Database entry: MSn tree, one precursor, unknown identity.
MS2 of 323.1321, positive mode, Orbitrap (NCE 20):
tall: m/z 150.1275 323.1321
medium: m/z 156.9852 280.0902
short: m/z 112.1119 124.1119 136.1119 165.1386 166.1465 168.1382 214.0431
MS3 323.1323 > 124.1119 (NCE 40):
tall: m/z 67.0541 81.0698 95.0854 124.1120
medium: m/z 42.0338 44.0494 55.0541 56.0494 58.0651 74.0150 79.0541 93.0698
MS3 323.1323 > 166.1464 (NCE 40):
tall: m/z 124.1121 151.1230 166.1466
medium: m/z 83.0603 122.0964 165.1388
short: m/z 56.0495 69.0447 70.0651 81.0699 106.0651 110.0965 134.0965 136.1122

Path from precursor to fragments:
C17H21ClFN2O+ -(C9H7ClFNO)-> C8H14N+
C17H21ClFN2O+ -(C7H3ClFO)-> C10H18N2+
Precursor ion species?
[M+H]+
Write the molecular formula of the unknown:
C17H20ClFN2O
Compound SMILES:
C1C(N2CC3CCCC3C2)CN1C(=O)c1ccc(F)cc1Cl
